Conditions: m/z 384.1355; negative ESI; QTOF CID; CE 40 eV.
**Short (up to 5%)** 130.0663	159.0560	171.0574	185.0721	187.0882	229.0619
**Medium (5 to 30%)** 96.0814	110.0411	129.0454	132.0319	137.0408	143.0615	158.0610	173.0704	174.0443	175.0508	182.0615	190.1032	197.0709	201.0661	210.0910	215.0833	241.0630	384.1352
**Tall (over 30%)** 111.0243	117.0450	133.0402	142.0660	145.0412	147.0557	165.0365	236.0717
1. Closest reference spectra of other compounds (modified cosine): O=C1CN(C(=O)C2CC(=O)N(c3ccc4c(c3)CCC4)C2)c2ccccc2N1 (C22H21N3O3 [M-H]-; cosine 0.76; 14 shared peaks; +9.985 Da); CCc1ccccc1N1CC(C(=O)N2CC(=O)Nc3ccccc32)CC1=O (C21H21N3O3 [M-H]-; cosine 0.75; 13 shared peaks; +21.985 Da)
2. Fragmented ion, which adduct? [M-H]-
3. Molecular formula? C23H19N3O3
4. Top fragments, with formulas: 165.0365 C12H5O-; 147.0557 C8H7N2O-; 117.0450 C7H5N2-
5. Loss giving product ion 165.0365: C11H13N3O2
6. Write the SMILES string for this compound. O=C1CN(C(=O)C2CC(=O)N(c3cccc4ccccc34)C2)c2ccccc2N1
